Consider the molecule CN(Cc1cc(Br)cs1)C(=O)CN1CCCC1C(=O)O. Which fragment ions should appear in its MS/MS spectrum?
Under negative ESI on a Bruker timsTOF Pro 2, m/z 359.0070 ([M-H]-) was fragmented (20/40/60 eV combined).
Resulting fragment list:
tall: 126.0561 [C6H8NO2-] 359.0071 [C13H16BrN2O3S-]
medium: 78.9182 [Br-] 110.0606 [C6H8NO-] 154.0508 [C7H8NO3-]
CCS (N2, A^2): 180.5
